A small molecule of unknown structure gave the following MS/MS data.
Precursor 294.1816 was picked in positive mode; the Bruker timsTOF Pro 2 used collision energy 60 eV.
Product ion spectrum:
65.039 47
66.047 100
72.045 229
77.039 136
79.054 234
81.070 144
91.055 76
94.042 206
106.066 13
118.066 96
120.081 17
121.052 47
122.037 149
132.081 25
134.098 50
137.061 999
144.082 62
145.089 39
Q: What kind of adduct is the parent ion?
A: [M+H]+
Q: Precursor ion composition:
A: C15H24N3O3+
Q: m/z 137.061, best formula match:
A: C8H9O2+
Q: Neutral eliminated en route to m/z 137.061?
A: C7H15N3O
Q: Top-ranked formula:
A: C15H23N3O3
Q: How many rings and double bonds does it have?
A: 6
Q: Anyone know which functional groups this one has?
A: amide, urea, piperazine, furan
Q: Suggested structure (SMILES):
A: CCc1cc(C)c(C(=O)N2CCN(C(=O)N(C)C)CC2)o1
